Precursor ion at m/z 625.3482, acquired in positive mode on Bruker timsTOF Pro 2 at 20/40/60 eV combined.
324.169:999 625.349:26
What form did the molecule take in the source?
[2M+Na]+
Neutral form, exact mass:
301.1790
Formula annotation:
C17H23N3O2
